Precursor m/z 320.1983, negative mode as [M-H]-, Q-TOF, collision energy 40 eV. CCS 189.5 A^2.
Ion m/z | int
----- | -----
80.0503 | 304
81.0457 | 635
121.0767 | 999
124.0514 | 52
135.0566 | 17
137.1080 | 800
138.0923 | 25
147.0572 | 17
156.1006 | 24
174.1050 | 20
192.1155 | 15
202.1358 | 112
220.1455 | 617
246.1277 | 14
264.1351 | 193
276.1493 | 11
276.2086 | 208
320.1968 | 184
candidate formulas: C17H27N3O3 (+1.0 ppm), C12H28ClN7O (+3.7 ppm), C10H24FN9O2 (+5.8 ppm), C15H26F3N3O (+8.7 ppm); 15 CHNOPSFCl formulas within 10 ppm
formula: C17H27N3O3
precursor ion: C17H26N3O3-
groups: carboxylic acid; amide; piperidine; pyrazole
smiles: Cc1cc(C(=O)N2CCCCC2CCC(=O)O)nn1C(C)(C)C
